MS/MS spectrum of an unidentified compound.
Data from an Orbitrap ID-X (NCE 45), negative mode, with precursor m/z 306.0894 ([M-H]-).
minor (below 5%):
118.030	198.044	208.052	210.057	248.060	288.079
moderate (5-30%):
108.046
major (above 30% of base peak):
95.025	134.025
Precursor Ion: C17H12N3O3-
Formula: C17H13N3O3
Groups: amide; phenol; benzene ring
Smiles: O=C(Nc1ccccc1O)c1cccc(Oc2cnccn2)c1
